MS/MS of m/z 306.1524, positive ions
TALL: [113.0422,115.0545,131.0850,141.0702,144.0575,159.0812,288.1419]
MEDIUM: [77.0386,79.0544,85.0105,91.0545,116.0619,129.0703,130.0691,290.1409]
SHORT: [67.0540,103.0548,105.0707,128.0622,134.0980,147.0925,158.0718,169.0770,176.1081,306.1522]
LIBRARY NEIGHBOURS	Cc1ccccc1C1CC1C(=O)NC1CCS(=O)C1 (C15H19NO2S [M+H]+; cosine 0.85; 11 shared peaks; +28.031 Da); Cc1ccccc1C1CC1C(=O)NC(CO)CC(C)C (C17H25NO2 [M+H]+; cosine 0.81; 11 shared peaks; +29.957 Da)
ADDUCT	[M+H]+
FORMULA	C17H23NO2S
PRECURSOR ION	C17H24NO2S+
FRAGMENTS	288.1419 C17H22NOS+, 159.0812 C11H11O+, 144.0575 C10H8O+
DIAGNOSTIC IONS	91.0545 = benzyl/tropylium, 77.0386 = phenyl
GROUPS	amide, alcohol, thioether, benzene ring
SMILES	Cc1ccccc1C1CC1C(=O)NCC1(O)CCSCC1
INSTRUMENT	Bruker timsTOF Pro 2
COLLISION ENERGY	20/40/60 eV combined
CCS	176.9
